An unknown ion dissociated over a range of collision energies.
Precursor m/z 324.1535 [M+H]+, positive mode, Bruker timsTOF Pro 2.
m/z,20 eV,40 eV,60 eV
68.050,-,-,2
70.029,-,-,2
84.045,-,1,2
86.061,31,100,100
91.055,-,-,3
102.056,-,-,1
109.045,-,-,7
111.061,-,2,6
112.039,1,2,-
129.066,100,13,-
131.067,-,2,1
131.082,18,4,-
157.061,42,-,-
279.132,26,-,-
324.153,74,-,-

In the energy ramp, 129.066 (C5H9N2O2+) starts as the base peak and 86.061 (C4H8NO+) ends as it.
1. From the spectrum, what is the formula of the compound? C13H20F3N3O3
2. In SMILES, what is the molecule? NC(=O)C1CN(C(=O)NC(C2CCCC2)C(F)(F)F)CCO1
3. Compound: N4-(1-cyclopentyl-2,2,2-trifluoroethyl)morpholine-2,4-dicarboxamide
